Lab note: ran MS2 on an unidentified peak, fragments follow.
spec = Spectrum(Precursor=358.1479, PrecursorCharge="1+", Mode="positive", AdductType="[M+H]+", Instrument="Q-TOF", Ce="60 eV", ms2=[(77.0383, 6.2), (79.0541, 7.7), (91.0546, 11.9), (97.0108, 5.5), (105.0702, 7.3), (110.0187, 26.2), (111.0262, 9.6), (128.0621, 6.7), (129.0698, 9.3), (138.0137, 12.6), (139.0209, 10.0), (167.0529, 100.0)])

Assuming [M+H]+, what neutral mass results? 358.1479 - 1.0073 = 357.1406 Da.
Mass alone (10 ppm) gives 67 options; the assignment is C20H23NO3S, error +2.1 ppm, RDBE 10.
Major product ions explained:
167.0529 C9H11OS+, loss of C11H13NO2
139.0209 C7H7OS+, loss of C13H17NO2
138.0137 C7H6OS+, loss of C13H18NO2
110.0187 C6H6S+, loss of C14H18NO3
91.0546 C7H7+, loss of C13H17NO3S; benzyl/tropylium
Fragment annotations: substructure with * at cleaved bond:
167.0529 *C(=O)c1cc(CCC)c(C)s1
139.0209 *Cc1cc(C(*)=O)sc1C
138.0137 *Cc1cc(C(*)=O)sc1C
110.0187 *Cc1cc(*)sc1C
The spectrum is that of rac-(3R,4R)-1-(5-methyl-4-propylthiophene-2-carbonyl)-4-phenylpyrrolidine-3-carboxylic acid, C20H23NO3S, SMILES CCCc1cc(C(=O)N2CC(C(=O)O)C(c3ccccc3)C2)sc1C.
